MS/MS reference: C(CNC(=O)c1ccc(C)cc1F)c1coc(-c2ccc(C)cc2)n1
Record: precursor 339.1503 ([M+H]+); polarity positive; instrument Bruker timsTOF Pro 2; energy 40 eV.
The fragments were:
strong (>30%): 186.092 137.040 [C8H6FO+] 118.066 [C8H8N+]
medium (5-30%): 158.097 131.086 119.061 109.045 [C7H6F+] 105.070 69.034
weak (<5%): 174.092 [C11H12NO+] 117.070 91.054 [C7H7+] 83.029
Ion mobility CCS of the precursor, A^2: 181.1
